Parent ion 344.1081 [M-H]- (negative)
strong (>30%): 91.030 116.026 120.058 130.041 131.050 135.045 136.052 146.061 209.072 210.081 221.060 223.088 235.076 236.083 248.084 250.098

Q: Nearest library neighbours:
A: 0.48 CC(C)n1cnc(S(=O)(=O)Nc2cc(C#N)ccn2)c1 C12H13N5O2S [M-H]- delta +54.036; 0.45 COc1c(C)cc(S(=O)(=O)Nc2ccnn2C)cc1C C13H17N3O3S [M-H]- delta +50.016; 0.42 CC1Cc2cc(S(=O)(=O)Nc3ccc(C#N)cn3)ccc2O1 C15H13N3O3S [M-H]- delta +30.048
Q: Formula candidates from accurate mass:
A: C17H19N3O3S (+1.9 ppm), C12H20ClN7OS (+4.4 ppm), C14H15N7O4 (-9.2 ppm), C16H18F3NO4 (-9.9 ppm); 72 CHNOPSFCl formulas within 10 ppm
Q: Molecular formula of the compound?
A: C17H19N3O3S
Q: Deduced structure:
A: c1cc2cn[nH]c2cc1NS(=O)(=O)c1cc(C)c(OCC)cc1C
Q: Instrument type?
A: Bruker timsTOF Pro 2
Q: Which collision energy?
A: 60 eV
Q: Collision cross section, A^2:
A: 184.3
